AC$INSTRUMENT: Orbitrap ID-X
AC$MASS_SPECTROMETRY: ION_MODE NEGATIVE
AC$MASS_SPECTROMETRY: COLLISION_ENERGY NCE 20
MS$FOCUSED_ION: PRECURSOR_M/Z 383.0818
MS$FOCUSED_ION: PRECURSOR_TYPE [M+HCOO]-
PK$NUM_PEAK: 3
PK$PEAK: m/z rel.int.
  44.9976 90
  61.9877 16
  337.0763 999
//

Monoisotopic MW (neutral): 338.0837. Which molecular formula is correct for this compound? C17H14N4O2S. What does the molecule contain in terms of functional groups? amide; benzene ring; furan; pyrazole; thiazole. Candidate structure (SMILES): O=C(NCc1ccc(-c2ccnn2C)o1)c1ccc2ncsc2c1.
